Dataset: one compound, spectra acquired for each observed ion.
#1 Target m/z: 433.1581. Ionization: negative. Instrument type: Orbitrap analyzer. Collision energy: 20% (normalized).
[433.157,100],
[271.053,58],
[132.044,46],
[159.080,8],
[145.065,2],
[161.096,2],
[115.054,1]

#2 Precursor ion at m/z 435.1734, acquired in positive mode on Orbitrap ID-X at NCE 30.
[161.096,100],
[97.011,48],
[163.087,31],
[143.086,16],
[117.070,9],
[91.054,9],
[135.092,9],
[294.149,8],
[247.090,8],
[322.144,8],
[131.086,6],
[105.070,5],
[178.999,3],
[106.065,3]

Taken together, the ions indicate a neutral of 434.1654 from 433.1581 as [M-H]-, 434.1661 from 435.1734 as [M+H]+.
formula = C25H26N2O3S
fragments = from the [M-H]- precursor, 159.080 C11H11O-; 132.044 C8H6NO-
smiles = O=C(Cc1ccc(NC(=O)C2(c3ccccc3)CCOCC2)cc1)NCc1cccs1
